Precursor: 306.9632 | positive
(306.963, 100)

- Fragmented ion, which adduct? [M+H]+
- Neutral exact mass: 305.9559
- Suggest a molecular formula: C13H8BrClN2
- Instrument: Orbitrap ID-X
- Energy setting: NCE 20
